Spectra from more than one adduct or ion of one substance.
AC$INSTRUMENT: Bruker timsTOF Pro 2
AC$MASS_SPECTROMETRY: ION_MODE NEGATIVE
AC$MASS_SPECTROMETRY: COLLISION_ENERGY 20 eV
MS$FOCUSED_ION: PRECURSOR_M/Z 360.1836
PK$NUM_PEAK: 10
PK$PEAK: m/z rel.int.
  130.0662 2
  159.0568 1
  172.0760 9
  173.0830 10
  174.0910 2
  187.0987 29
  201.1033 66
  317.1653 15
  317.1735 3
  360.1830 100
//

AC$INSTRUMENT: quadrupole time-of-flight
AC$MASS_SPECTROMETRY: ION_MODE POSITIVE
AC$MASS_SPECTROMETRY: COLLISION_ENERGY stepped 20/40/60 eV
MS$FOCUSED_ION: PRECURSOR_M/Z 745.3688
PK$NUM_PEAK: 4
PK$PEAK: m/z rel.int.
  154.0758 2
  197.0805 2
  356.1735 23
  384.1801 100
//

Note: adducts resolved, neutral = 361.1909 from 360.1836 as [M-H]-, 361.1898 from 745.3688 as [2M+Na]+.
Formula	C21H23N5O
Fragments	from the [M-H]- precursor, 187.0987 C10H11N4-; 173.0830 C9H9N4-; 172.0760 C11H10NO-
Smiles	Cc1ccc(Cc2nnn(CC(=O)NC(c3ccccc3)C3CC3)n2)cc1
Name	N-[cyclopropyl(phenyl)methyl]-2-{5-[(4-methylphenyl)methyl]-2H-1,2,3,4-tetrazol-2-yl}acetamide
